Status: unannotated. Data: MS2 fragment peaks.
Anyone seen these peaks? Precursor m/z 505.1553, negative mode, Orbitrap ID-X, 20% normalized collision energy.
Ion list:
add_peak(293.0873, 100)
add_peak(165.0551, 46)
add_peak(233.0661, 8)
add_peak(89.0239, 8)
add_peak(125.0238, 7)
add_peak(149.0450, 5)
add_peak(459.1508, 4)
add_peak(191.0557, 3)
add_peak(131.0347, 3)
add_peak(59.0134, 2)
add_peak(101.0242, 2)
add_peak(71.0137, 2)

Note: [M+HCOO]- assumed; M = 505.1553 - 44.9982 = 460.1571 Da.
Exam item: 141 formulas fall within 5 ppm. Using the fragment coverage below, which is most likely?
C10H25F5N10OS2 -0.7 ppm, 100%
C20H27F2N2O6P -0.8 ppm, 100%
C21H27ClF2N2O5 -1.2 ppm, 100%
C20H28O12 -2.1 ppm, 100%
Parsimony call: C20H28O12 (-2.1 ppm, RDBE 7) beats C10H25F5N10OS2, which covers the fragments equally but needs more heteroatom kinds.
Assigned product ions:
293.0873 C11H17O9-, loss of C10H12O5
233.0661 C9H13O7-, loss of C12H16O7
165.0551 C9H9O3-, loss of C12H20O11
125.0238 C6H5O3-, loss of C15H24O11
89.0239 C3H5O3-, loss of C18H24O11
Pieces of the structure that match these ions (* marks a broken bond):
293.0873 *C1OC(COC2OCC(O)(CO)C2O)C(O)C(O)C1O
233.0661 *C(O)C(O)C(*)COC1OCC(O)(CO)C1O
165.0551 *Oc1cc(OC)ccc1C(C)=O
Hit: Apiopaeonoside, C20H28O12, COc1ccc(C(C)=O)c(OC2OC(COC3OCC(O)(CO)C3O)C(O)C(O)C2O)c1
